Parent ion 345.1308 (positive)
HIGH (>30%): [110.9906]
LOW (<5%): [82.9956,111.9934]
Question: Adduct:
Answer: [M+H]+
Question: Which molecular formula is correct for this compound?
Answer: C15H24N2O3S2
Question: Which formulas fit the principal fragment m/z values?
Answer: 110.9906 C5H3OS+, 82.9956 C4H3S+
Question: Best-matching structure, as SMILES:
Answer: CCC(C)CS(=O)(=O)N1CCCN(C(=O)c2ccsc2)CC1
Question: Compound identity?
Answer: 1-(2-methylbutanesulfonyl)-4-(thiophene-3-carbonyl)-1,4-diazepane
Question: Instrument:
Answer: Bruker timsTOF Pro 2
Question: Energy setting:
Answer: 40 eV
Question: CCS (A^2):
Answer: 176.8
